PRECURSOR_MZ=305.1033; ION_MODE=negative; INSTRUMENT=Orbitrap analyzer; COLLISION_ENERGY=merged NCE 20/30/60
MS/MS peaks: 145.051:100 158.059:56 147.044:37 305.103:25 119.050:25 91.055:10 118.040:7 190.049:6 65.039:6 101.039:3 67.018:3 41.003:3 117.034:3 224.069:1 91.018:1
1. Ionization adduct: [M-H]-
2. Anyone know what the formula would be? C17H14N4O2
3. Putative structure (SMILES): c1coc(C(CNc2ncnc3cnccc23)c2ccco2)c1
4. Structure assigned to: N-[2,2-Bis(furan-2-yl)ethyl]pyrido[3,4-d]pyrimidin-4-amine
